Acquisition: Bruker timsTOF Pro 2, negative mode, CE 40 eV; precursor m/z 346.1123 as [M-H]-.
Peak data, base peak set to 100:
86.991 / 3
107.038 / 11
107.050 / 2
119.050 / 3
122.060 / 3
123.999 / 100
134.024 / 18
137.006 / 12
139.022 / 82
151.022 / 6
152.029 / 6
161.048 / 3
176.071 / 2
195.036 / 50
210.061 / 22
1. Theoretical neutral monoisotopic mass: 347.1191
2. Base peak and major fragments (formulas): 210.061 C10H12NO2S-, 195.036 C9H9NO2S-, 152.029 C8H8OS-, 139.022 C7H7OS-, 137.006 C7H5OS-, 134.024 C7H4NO2-, 123.999 C6H4OS-, 107.038 C6H5NO-
3. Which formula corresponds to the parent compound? C18H21NO4S
4. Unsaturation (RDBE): 9
5. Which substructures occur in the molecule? amide, phenol, methoxy, thioether, benzene ring
6. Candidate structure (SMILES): COc1ccc(SC(C)C(=O)NCc2ccc(O)c(OC)c2)cc1
